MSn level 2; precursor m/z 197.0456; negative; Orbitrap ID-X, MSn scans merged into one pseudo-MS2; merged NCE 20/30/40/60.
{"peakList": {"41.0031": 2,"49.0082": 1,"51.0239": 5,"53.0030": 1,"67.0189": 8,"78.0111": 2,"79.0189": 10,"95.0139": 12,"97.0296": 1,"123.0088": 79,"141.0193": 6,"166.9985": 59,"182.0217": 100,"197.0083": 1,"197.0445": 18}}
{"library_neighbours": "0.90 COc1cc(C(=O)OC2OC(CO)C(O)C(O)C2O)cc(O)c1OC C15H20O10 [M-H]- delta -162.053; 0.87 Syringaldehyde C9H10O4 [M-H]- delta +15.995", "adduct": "[M-H]-", "formula": "C9H10O5", "class": "Benzenoids / Benzene and substituted derivatives", "name": "m3OMG", "smiles": "COC(=O)c1cc(O)c(O)c(OC)c1"}
